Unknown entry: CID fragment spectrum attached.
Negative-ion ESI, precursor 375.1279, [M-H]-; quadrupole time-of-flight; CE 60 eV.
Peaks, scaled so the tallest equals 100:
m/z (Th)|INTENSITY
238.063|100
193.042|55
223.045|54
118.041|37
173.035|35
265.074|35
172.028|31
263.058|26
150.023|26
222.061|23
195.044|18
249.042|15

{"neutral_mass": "376.1347", "formula": "C18H18F2N4O3", "smiles": "CC(=O)Nc1cc(NC(=O)c2ccnc(NC(=O)C(C)C)c2)c(F)cc1F"}
